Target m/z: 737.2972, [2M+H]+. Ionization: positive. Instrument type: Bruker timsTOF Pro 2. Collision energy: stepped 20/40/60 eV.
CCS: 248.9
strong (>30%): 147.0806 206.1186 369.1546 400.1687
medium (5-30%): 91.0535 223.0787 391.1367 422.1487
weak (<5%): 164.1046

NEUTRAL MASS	368.1460
FORMULA	C17H19F3N4O2
FRAGMENTS	223.0787 C10H9F2N4+; 147.0806 C10H11O+; 91.0535 C7H7+
RDBE	9
SMILES	Cn1cc(C(NC(=O)NC2CCCOc3ccccc32)C(F)(F)F)cn1
